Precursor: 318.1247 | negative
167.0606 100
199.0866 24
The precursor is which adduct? [M-H]-. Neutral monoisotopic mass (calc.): 319.1321. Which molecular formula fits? C19H17N3O2. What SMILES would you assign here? COc1ccc2ccccc2c1C=NNC(=O)Nc1ccccc1. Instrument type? Orbitrap ID-X. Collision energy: 20% (normalized).
